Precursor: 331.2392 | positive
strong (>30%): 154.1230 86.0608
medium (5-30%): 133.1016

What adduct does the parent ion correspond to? [M+H]+
Neutral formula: C20H30N2O2
MS2 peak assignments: 154.1230 C9H16NO+, 133.1016 C10H13+, 86.0608 C4H8NO+
Anyone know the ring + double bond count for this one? 7
Canonical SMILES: Cc1cc(C)cc(CCNC(=O)C2COCCN2C2CCCC2)c1
Instrument: Bruker timsTOF Pro 2
CE: 40 eV
CCS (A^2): 182.1
